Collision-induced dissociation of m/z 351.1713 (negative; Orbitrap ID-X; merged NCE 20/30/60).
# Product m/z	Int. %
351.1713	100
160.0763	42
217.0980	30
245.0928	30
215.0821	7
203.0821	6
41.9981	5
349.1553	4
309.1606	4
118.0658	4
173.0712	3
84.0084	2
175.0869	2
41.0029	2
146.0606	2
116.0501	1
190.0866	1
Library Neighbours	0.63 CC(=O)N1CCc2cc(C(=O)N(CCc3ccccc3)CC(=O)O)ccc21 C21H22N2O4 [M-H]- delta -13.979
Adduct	[M-H]-
Formula	C21H24N2O3
Fragments	309.1606 C19H21N2O2-; 245.0928 C13H13N2O3-; 217.0980 C12H13N2O2-; 215.0821 C12H11N2O2-; 203.0821 C11H11N2O2-; 160.0763 C10H10NO-; 118.0658 C8H8N-; 41.9981 CNO-
Diagnostic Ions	41.9981 = cyanate
Smiles	CC(=O)N1CCc2cc(C(=O)NCC(O)c3cc(C)cc(C)c3)ccc21
